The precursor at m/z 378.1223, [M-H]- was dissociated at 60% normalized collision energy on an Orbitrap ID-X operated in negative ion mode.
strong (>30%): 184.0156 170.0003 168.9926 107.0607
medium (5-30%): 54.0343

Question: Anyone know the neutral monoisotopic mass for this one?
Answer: 379.1299
Question: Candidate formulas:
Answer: C18H22ClN3O4 (-0.8 ppm), C11H28Cl2N5O3P (-2.9 ppm), C11H19ClFN9O3 (+3.3 ppm), C9H21ClF3N9S (+3.8 ppm), C19H18ClN7 (-4.3 ppm); 56 CHNOPSFCl formulas within 5 ppm
Question: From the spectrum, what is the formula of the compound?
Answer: C18H22ClN3O4
Question: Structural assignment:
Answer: COc1cc(CNC(=O)c2n[nH]c3c2CC(C)OC3C)cc(Cl)c1OC
